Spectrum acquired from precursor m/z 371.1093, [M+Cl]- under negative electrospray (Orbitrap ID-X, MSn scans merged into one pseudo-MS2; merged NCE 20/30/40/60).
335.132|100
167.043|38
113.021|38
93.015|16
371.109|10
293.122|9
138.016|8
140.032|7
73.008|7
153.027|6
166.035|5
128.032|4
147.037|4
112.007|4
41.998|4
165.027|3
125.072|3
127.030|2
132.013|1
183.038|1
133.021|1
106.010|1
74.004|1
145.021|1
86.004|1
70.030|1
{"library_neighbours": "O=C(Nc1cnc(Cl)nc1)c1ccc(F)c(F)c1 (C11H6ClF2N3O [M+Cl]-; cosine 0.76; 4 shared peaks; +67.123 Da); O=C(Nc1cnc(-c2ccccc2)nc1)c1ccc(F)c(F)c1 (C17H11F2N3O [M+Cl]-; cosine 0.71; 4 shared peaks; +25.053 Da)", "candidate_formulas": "C16H18F2N4O2 (+0.3 ppm), C8H20ClF3N8O (-0.5 ppm), C11H21F5N4S (-2.4 ppm), C14H23F2N2O3P (-4.6 ppm), C13H24F4O3S (+5.0 ppm); 29 CHNOPSFCl formulas within 5 ppm", "formula": "C16H18F2N4O2", "smiles": "CC(=O)N1CCC(NC(=O)Cn2cnc3cc(F)c(F)cc32)CC1"}
